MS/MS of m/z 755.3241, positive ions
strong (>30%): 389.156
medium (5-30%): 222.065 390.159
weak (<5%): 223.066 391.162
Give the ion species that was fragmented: [2M+Na]+
State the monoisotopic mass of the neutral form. 366.1667
Which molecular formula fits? C18H21F3N4O
Key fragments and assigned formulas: 389.156 C18H21F3N4NaO+
Instrument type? Bruker timsTOF Pro 2
CE: 40 eV
CCS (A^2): 259.6
